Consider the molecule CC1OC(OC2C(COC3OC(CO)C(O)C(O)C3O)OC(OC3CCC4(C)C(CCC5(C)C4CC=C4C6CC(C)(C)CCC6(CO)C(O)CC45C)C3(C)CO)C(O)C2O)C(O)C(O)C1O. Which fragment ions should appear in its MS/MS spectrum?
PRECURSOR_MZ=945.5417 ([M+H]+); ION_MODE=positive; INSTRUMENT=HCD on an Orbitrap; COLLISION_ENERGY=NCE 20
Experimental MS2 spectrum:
<MZ>85.028 129.054 147.065 309.118 421.347 439.357 457.366</MZ>
<intensity>15 24 18 19 39 100 10</intensity>
<annotation>"C4H5O2+" "" "C6H11O4+" "" "C30H45O+" "C30H47O2+" "C30H49O3+"</annotation>
